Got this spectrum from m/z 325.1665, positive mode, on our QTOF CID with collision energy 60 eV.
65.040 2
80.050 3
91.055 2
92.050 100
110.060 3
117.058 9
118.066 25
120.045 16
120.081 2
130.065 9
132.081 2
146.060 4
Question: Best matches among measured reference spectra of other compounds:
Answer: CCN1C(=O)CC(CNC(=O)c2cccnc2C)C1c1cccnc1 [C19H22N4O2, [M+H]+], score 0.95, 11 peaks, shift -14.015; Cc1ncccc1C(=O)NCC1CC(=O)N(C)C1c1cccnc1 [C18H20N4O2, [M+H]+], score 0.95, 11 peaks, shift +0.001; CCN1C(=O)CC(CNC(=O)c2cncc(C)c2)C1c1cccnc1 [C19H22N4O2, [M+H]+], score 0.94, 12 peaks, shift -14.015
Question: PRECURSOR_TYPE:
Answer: [M+H]+
Question: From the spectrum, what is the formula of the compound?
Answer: C18H20N4O2
Question: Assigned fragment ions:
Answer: 120.045 C7H6NO+; 118.066 C8H8N+; 92.050 C6H6N+
Question: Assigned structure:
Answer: Cc1cncc(C(=O)NCC2CC(=O)N(C)C2c2cccnc2)c1
